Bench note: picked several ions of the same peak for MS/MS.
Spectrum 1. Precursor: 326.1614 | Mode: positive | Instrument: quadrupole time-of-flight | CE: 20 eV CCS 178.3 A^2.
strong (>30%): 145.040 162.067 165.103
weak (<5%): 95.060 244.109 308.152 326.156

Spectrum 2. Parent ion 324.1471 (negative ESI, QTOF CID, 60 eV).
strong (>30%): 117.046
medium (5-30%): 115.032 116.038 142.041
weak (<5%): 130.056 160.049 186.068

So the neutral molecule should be 325.1541 from 326.1614 as [M+H]+, 325.1544 from 324.1471 as [M-H]-.
{"formula": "C17H19N5O2", "fragments": "from the [M-H]- precursor, 186.068 C10H8N3O-; 142.041 C8H4N3-; 117.046 C7H5N2-; 116.038 C7H4N2-; 115.032 C7H3N2-", "name": "N-[(2R,3S)-2-(1-methyl-1H-pyrazol-4-yl)oxan-3-yl]-1H-1,3-benzodiazole-4-carboxamide", "smiles": "Cn1cc(C2OCCCC2NC(=O)c2cccc3[nH]cnc23)cn1"}
